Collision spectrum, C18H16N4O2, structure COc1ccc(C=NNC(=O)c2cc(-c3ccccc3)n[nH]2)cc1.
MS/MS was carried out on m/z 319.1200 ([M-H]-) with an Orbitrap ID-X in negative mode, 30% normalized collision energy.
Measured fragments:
- high: 41.9980 [CNO-]	143.0608 [C9H7N2-]	186.0664 [C10H8N3O-]
- mid: 65.0140 [C3HN2-]	118.0292 [C7H4NO-]	170.0479 [C10H6N2O-]	319.1194 [C18H15N4O2-]
- low: 158.0479 [C9H6N2O-]
